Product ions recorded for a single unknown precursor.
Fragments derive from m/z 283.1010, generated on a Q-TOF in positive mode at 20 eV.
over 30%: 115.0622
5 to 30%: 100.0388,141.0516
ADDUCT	[M+H]+
FORMULA	C12H12F2N4O2
SMILES	c1ccc(F)c(C(C)C(=O)Nc2n[nH]c(OC)n2)c1F
